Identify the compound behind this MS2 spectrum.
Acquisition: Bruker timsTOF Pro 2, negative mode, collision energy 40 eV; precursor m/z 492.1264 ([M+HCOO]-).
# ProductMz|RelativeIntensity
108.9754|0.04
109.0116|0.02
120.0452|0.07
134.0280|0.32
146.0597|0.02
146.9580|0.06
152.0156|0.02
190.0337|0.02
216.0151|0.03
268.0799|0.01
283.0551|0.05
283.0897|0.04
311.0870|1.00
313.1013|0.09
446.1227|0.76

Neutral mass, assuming [M+HCOO]-: 492.1264 - 44.9982 = 447.1282 Da.
formula_candidates=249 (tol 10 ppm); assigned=C21H25N3O4S2; error=-1.0 ppm; rdbe=11
Proposed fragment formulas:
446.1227 C21H24N3O4S2-, loss of formic acid from the adduct (CH2O2)
313.1013 C17H17N2O2S-, loss of C5H9NO4S
311.0870 C17H15N2O2S-, loss of C5H11NO4S
134.0280 C4H8NO2S-, loss of C18H18N2O4S
120.0452 C7H6NO-, loss of C15H20N2O5S2
Possible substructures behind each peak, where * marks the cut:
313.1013 *c1ccsc1C(=O)N1CCC(NC(=O)c2ccccc2)CC1
311.0870 *c1ccsc1C(=O)N1CCC(NC(=O)c2ccccc2)CC1
134.0280 *S(=O)(=O)N1CCCC1
120.0452 *NC(=O)c1ccccc1
Taken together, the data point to c1(C(=O)N2CCC(NC(=O)c3ccccc3)CC2)sccc1S(=O)(=O)N1CCCC1 (C21H25N3O4S2).
